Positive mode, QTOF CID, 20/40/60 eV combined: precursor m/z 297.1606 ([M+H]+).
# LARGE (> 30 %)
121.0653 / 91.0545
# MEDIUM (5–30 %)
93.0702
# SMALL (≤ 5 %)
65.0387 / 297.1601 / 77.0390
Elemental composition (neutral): C18H20N2O2
Connectivity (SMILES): COc1ccccc1CN(CCO)Cc1ccc(C#N)cc1
